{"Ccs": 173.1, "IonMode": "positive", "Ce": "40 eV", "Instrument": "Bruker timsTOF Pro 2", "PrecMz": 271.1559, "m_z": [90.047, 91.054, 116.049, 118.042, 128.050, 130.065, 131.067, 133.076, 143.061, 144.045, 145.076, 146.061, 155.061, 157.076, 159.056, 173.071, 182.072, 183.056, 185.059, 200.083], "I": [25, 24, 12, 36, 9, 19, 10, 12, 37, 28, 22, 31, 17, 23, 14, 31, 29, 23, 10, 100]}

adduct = [M+H]+
formula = C15H18N4O
precursor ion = C15H19N4O+
neutral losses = C4H9N (pyrrolidine) to 200.083
smiles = O=C(Nc1cc[nH]n1)c1cccc(CN2CCCC2)c1
